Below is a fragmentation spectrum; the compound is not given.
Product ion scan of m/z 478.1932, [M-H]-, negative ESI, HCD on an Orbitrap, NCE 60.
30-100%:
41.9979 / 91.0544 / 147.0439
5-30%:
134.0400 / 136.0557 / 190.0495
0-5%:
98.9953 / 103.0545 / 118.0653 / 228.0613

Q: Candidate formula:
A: C27H27F2N3O3
Q: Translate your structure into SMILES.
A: O=C(O)C(Cc1ccccc1)NC(=O)N1CCN(C(c2ccc(F)cc2)c2ccc(F)cc2)CC1
